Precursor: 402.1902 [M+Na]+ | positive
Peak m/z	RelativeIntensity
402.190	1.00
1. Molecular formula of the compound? C21H25N5O2
2. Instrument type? Orbitrap ID-X
3. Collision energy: merged NCE 20/45/60
